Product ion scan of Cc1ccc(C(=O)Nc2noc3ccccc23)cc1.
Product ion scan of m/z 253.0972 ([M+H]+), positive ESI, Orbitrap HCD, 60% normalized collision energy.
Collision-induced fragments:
m/e	65.038	91.054	109.064	119.049	119.060
abundance	4	59	34	100	22
